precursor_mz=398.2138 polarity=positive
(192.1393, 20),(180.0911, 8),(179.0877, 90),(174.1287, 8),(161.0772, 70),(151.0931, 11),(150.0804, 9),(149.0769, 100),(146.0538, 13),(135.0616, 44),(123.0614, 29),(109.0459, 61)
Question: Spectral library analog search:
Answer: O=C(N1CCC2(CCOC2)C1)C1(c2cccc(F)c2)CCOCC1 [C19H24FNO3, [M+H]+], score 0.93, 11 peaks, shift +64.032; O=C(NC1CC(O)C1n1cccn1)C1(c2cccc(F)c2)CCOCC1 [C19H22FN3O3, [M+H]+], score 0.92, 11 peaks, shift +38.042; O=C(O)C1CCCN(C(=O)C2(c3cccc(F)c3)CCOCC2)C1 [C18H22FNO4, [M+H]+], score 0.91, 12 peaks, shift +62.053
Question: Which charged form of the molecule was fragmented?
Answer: [M+H]+
Question: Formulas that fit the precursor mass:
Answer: C16H30ClF2N5O2 (+2.3 ppm), C24H28FNO3 (+3.0 ppm), C19H34F3NS2 (-4.9 ppm), C17H33F2N3OS2 (+8.1 ppm), C20H31NO7 (-8.9 ppm); 60 CHNOPSFCl formulas within 10 ppm
Question: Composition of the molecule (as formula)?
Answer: C24H28FNO3
Question: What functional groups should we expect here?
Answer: amide, alcohol, benzene ring, piperidine, aryl fluoride
Question: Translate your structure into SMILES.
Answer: O=C(N1CCC(c2ccccc2)C(CO)C1)C1(c2cccc(F)c2)CCOCC1
Question: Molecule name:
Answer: [(3R,4R)-1-[4-(3-fluorophenyl)oxane-4-carbonyl]-4-phenylpiperidin-3-yl]methanol
Question: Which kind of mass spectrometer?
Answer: Bruker timsTOF Pro 2
Question: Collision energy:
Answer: 40 eV
Question: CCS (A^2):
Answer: 190.8
